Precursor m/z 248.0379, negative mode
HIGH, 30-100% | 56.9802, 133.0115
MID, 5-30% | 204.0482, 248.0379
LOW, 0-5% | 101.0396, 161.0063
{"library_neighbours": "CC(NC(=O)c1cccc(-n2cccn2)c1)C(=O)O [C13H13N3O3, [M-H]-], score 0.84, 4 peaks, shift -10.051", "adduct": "[M-H]-", "candidate_formulas": "C7H12ClN5OS (+0.3 ppm), C13H4FN5 (+0.4 ppm), C12H11NO3S (-3.2 ppm), C10H5F2N5O (-4.2 ppm); 11 CHNOPSFCl formulas within 5 ppm", "formula": "C12H11NO3S", "smiles": "CC(NC(=O)c1ccc2sccc2c1)C(=O)O", "instrument": "Orbitrap ID-X, MSn scans merged into one pseudo-MS2", "collision_energy": "merged NCE 20/30/40/60"}
